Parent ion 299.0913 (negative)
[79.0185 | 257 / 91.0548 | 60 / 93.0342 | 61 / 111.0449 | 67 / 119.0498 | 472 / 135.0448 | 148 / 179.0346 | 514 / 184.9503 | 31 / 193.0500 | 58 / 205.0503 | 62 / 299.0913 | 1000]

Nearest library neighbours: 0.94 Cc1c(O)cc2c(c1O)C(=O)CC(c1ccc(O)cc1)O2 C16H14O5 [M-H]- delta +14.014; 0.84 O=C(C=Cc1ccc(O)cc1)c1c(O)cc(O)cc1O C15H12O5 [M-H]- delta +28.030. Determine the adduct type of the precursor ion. [M-H]-. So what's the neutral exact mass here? 300.0998. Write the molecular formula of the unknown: C17H16O5. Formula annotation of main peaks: 205.0503 C11H9O4-; 193.0500 C10H9O4-; 179.0346 C9H7O4-; 135.0448 C8H7O2-; 119.0498 C8H7O-; 111.0449 C6H7O2-; 93.0342 C6H5O-; 91.0548 C7H7-. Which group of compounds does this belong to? Flavonoids / Flavans. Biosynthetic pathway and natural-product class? Shikimates and Phenylpropanoids > Flavonoids. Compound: Farrerol. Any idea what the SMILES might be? Cc1c(O)c(C)c2c(c1O)C(=O)CC(c1ccc(O)cc1)O2. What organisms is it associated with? Rhododendron dauricum, Rhododendron farrerae, Bauhinia glauca, Rhododendron spinuliferum and others. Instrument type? Orbitrap ID-X. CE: stepped or merged NCE 20/30/60.
